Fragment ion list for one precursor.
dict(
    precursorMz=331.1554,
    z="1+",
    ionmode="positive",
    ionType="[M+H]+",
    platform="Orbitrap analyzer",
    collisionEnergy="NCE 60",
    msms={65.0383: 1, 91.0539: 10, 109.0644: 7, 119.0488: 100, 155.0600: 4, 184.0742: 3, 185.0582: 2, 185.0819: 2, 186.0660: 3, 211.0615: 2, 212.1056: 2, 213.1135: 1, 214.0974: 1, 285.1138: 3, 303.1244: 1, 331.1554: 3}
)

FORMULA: C20H18N4O
GROUPS: amide; benzene ring; pyridine; pyrazole
SMILES: CCn1nc(NC(=O)c2ccc(C)cc2)c2cc3ccccc3nc21
NAME: N-(1-ethylpyrazolo[3,4-b]quinolin-3-yl)-4-methylbenzamide
